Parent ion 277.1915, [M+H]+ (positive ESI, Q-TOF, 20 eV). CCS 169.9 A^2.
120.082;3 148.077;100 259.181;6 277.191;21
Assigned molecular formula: C16H24N2O2
Major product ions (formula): 259.181 C16H23N2O+, 148.077 C9H10NO+, 120.082 C8H10N+
Which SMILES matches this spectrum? O=C(CCCc1ccccn1)NCC1CCCCC1O
